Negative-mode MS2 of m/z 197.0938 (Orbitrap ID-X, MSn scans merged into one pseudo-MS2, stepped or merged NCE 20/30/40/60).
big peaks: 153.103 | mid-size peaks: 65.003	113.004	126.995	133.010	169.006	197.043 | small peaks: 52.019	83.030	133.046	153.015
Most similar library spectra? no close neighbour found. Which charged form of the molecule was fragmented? [M-H]-. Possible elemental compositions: C6H15FN2O4 (-2.6 ppm), C9H14N2O3 (+3.2 ppm), C7H16F2N2S (+4.3 ppm). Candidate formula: C9H14N2O3. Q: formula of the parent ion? C9H13N2O3-. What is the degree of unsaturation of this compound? 4. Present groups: carboxylic acid, lactam. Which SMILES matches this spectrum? C(C(C)C)N1N=C(C(=O)O)CCC1=O.
